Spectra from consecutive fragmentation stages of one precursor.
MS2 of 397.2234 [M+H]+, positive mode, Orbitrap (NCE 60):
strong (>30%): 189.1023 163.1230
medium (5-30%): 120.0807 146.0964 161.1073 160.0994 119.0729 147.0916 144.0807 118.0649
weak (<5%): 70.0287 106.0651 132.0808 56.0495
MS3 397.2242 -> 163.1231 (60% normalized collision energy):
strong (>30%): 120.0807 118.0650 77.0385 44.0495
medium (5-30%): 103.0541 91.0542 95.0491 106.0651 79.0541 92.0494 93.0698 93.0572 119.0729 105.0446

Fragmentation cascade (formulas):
C22H29N4O3+ -(C12H14N2O3)-> C10H15N2+
FORMULA	C22H28N4O3
SMILES	CC(C)C(NC(=O)N1CCN(c2ccccc2)CC1)C(=O)Nc1ccc(O)cc1
